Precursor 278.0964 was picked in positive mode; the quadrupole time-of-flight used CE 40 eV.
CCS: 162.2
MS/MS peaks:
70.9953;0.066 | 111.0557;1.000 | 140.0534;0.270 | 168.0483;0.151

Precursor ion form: [M+H]+
Neutral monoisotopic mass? 277.0885
Elemental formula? C13H15N3O2S
Does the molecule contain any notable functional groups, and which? amide, phenol, pyridine, thiazole
What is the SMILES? CC(C)c1nc(CC(=O)Nc2cnccc2O)cs1
